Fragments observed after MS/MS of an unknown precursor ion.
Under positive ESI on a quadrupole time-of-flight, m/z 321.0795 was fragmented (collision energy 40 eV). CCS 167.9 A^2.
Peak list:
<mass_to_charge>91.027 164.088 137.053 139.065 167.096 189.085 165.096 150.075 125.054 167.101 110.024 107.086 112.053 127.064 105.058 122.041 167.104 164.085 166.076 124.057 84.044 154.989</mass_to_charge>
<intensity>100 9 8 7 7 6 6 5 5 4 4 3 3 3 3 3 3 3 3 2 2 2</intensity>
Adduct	[M+Na]+
Formula	C12H15FN4O2S
Groups	aniline nitrogen; sulfonamide; benzene ring; imidazole; aryl fluoride
Smiles	Fc1cccc(NCCC)c1NS(=O)(=O)c1c[nH]cn1
